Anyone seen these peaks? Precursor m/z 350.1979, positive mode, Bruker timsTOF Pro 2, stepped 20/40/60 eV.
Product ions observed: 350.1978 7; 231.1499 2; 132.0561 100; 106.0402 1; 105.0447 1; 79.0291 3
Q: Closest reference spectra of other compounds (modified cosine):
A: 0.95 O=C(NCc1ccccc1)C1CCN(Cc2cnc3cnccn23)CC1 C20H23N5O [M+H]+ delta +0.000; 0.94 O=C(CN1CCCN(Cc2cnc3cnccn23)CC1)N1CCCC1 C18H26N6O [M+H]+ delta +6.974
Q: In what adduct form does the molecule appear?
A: [M+H]+
Q: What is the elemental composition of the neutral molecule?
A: C20H23N5O
Q: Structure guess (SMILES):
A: O=C(NCC1CCCN(Cc2cnc3cnccn23)C1)c1ccccc1
